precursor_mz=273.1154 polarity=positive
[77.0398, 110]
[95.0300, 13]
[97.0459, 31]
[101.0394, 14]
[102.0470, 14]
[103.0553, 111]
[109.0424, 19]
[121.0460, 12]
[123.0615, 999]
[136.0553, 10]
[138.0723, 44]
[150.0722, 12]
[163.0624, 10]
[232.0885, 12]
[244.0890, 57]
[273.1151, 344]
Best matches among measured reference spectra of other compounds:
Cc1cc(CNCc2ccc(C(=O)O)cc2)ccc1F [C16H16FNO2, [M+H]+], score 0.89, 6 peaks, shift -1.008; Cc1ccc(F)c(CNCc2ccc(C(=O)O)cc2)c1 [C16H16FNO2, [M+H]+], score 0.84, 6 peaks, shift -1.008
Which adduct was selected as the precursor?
[M+H]+
Predicted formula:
C14H13FN4O
Product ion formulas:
138.0723 C8H9FN+, 123.0615 C8H8F+, 97.0459 C6H6F+
Annotation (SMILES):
Cc1cc(CNc2ncnc3onc(C)c23)ccc1F
Instrument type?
Bruker timsTOF Pro 2
Collision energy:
20/40/60 eV combined
CCS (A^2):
165.3
